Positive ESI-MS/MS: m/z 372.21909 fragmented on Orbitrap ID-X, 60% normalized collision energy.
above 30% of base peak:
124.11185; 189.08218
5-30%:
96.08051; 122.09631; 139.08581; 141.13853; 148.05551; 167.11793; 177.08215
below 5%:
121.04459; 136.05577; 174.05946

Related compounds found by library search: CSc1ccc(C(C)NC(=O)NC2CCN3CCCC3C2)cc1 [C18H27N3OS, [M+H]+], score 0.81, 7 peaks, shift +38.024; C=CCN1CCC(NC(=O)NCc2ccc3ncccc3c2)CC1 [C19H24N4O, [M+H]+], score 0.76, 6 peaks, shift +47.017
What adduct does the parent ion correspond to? [M+H]+
Anyone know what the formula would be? C20H26FN5O
Note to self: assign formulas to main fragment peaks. 189.08218 C11H10FN2+, 167.11793 C9H15N2O+, 124.11185 C8H14N+, 122.09631 C8H12N+, 96.08051 C6H10N+
What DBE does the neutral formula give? 10
Any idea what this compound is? 3-{[1-(4-fluorophenyl)-3-methyl-1H-pyrazol-4-yl]methyl}-1-(octahydroindolizin-1-yl)urea
SMILES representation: Cc1nn(-c2ccc(F)cc2)cc1CNC(=O)NC1CCN2CCCCC12
